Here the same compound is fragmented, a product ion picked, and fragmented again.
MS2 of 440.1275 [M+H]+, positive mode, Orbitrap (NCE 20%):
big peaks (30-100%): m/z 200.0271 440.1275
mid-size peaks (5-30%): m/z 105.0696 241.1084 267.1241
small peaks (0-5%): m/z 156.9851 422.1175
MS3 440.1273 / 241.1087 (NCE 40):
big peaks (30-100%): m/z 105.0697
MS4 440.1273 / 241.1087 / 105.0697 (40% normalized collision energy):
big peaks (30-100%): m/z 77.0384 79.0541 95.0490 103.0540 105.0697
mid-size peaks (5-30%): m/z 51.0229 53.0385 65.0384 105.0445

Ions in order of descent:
C22H20ClFN5O2+, minus C9H7ClFNO gives C13H13N4O+, minus C5H4N4O gives C8H9+
Formula	C22H19ClFN5O2
Smiles	N(CCn1ncc2c(=O)n(Cc3cccc(C)c3)cnc21)C(=O)c1c(F)cccc1Cl
